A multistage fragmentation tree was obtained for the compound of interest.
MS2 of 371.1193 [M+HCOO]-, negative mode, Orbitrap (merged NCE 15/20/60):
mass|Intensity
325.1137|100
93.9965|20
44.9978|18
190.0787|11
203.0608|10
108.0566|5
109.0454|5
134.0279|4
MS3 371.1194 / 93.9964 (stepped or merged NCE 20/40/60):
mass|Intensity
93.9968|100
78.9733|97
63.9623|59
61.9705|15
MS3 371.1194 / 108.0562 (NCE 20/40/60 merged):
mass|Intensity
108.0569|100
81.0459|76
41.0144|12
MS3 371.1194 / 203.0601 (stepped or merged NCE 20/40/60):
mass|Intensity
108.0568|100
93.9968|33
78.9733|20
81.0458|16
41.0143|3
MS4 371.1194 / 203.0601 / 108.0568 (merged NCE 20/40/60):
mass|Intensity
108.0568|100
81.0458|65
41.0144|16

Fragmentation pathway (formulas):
C15H20FN4O4S-, minus C14H16FN3O2 gives CH4NO2S-
C15H20FN4O4S-, minus C10H14FNO4S gives C5H6N3-
C15H20FN4O4S-, minus C9H9FO2 gives C6H11N4O2S-, minus CH5NO2S gives C5H6N3-
- What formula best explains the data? C14H19FN4O2S
- SMILES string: Fc1ccc(Cn2cc(C(C)(C)NS(C)(=O)=O)nn2)c(C)c1
